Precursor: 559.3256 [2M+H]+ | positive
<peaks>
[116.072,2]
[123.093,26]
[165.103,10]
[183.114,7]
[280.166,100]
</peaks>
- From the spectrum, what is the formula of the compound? C14H21N3O3
- Which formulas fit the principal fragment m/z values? 280.166 C14H22N3O3+; 165.103 C9H13N2O+; 123.093 C7H11N2+
- Tentative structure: Cc1nn(C)c(C)c1CCC(=O)N(CC(=O)O)C1CC1
- What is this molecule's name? 2-[N-cyclopropyl-3-(1,3,5-trimethyl-1H-pyrazol-4-yl)propanamido]acetic acid
- MS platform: Bruker timsTOF Pro 2
- Energy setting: stepped 20/40/60 eV
- CCS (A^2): 221.2
